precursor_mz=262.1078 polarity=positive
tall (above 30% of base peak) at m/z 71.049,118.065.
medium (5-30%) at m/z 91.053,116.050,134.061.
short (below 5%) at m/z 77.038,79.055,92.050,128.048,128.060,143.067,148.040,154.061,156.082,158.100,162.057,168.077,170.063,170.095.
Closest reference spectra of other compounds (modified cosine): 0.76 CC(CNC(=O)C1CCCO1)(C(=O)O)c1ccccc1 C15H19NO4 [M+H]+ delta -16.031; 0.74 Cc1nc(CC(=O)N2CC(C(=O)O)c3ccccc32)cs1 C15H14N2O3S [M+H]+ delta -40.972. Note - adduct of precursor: [M+H]+. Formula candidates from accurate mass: C14H15NO4 (+1.6 ppm), C9H18F3NO2S (-2.0 ppm), C12H12FN5O (-7.9 ppm), C5H14F3N7S (+8.3 ppm); 17 CHNOPSFCl formulas within 10 ppm. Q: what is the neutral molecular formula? C14H15NO4. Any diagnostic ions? 91.053 = benzyl/tropylium. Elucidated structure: O=C(O)C1CN(C(=O)C2CCCO2)c2ccccc21. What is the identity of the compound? 1-(oxolane-2-carbonyl)-2,3-dihydro-1H-indole-3-carboxylic acid. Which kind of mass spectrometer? Bruker timsTOF Pro 2. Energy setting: 40 eV. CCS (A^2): 153.3.
